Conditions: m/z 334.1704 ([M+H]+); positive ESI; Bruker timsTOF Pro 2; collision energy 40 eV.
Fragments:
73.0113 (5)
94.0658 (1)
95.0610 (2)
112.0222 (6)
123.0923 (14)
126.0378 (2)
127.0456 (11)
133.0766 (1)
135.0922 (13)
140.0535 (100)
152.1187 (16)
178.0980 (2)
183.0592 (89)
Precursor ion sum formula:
C16H24N5OS+
Single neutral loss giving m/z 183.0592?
C8H13N3
Empirical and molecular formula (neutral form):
C16H23N5OS
Q: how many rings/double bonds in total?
8
What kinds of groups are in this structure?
urea; pyrrolidine; pyrazole; thiazole
Write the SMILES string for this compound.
Cc1cnc(C(C)CNC(=O)N2CCC(c3cnn(C)c3)C2)s1
